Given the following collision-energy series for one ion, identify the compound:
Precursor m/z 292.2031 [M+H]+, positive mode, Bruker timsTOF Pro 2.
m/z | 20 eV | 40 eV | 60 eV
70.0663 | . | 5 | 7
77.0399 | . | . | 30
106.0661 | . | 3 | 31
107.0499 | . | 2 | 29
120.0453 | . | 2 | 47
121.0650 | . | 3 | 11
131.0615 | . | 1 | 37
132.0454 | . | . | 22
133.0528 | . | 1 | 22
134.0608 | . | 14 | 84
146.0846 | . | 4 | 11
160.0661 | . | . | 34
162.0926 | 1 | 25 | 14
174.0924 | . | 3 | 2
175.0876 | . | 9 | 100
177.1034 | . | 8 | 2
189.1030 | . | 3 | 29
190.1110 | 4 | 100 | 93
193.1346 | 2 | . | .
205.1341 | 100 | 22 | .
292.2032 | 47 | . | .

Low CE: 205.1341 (C12H17N2O+) most intense. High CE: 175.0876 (C10H11N2O+) most intense.
Identify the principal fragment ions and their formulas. 205.1341 C12H17N2O+; 190.1110 C11H14N2O+; 189.1030 C11H13N2O+; 175.0876 C10H11N2O+; 162.0926 C10H12NO+; 146.0846 C9H10N2+; 134.0608 C8H8NO+; 133.0528 C8H7NO+. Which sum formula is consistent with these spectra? C16H25N3O2. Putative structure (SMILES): N1(CCC(=O)NCC)CCN(c2ccccc2OC)CC1.
